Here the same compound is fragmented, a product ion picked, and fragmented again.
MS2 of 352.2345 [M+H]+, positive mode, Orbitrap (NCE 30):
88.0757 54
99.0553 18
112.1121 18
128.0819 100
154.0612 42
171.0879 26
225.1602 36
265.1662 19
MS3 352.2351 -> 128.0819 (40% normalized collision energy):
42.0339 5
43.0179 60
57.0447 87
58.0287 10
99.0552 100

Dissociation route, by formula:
C17H30N5O3+ -(C12H20N2O2)-> C5H10N3O+
Question: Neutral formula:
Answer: C17H29N5O3
Question: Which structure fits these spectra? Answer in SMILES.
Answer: Cc1noc(CCNC(=O)NCC2(N3CCOCC3)CCCCC2)n1
